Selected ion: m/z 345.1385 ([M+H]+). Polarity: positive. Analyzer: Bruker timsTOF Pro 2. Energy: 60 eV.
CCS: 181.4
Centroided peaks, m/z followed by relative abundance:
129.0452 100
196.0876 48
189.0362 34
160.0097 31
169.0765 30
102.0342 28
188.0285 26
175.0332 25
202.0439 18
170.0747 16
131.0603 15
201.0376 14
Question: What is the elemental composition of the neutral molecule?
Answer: C17H20N4O2S
Question: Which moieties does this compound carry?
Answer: amide; aniline nitrogen; thioether; benzene ring; pyrrolidine
Question: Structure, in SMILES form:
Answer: O=C(CSc1nc2ccccc2nc1N1CCCC1)N1CCCO1
